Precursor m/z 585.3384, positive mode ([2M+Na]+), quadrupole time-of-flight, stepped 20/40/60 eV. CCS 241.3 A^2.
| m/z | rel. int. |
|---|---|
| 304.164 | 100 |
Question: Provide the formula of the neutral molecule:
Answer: C14H23N3O3
Question: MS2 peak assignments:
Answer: 304.164 C14H23N3NaO3+
